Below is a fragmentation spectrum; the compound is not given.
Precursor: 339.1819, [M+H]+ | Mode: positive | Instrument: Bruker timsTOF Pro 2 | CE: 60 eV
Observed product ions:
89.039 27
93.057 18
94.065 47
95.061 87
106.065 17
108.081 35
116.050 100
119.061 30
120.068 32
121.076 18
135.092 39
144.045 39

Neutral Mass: 338.1743
Precursor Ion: C19H23N4O2+
Fragments: 144.045 C9H6NO+, 135.092 C8H11N2+, 120.068 C7H8N2+, 119.061 C7H7N2+, 116.050 C8H6N+, 108.081 C7H10N+, 95.061 C5H7N2+, 94.065 C6H8N+
Formula: C19H22N4O2
Rdbe: 11
Groups: amide, nitrile, benzene ring, pyrazole
Smiles: Cc1cc(C#N)ccc1C(=O)NCC1CCCOC1c1cnn(C)c1
